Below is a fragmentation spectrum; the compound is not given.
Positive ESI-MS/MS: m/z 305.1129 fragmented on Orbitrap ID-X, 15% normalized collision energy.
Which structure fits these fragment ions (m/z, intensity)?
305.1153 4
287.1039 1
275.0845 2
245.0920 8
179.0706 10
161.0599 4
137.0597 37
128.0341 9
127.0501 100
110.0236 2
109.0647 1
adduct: [M+H]+
formula: C15H16N2O5
smiles: COc1cccc(C(CC(=O)O)NC(=O)c2ncoc2C)c1
